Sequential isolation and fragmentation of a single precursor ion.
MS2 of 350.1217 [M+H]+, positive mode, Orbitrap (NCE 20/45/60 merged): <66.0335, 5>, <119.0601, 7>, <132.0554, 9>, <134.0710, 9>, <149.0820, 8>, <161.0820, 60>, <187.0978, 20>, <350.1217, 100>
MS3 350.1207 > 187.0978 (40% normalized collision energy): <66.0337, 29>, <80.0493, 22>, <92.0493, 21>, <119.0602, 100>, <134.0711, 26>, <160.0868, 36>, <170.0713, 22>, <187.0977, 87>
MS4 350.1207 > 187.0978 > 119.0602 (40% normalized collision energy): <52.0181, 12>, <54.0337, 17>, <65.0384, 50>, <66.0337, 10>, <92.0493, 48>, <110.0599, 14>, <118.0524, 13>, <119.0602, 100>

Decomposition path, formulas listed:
C16H15F3N5O+ -(C6H4F3NO)-> C10H11N4+ -(C3H4N2)-> C7H7N2+
Question: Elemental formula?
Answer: C16H14F3N5O
Question: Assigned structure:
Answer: Cc1cc(N2CC(Oc3ccnc(C(F)(F)F)c3)C2)n2nccc2n1
